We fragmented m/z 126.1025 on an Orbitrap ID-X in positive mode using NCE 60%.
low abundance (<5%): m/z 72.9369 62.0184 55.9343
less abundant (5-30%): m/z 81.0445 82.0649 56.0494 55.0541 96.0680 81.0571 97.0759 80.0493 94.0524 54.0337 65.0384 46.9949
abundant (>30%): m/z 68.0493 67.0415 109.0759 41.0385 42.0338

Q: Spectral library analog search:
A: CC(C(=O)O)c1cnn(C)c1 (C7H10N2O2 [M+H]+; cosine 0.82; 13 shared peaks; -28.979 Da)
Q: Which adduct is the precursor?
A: [M+H]+
Q: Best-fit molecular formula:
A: C6H11N3
Q: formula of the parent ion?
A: C6H12N3+
Q: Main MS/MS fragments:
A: 109.0759 C6H9N2+; 81.0445 C4H5N2+; 42.0338 C2H4N+
Q: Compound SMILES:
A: Cn1cnc(CCN)c1
Q: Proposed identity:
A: 1-Methylhistamine
